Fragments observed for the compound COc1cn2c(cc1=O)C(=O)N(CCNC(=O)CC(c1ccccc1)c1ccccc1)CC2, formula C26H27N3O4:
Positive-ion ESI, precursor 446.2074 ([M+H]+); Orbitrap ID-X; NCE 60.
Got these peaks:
# m/e,RA
195.0764,100.0
238.1186,27.6
167.0854,25.9
142.0498,12.2
180.0529,11.3
221.0922,9.2
170.0448,5.0
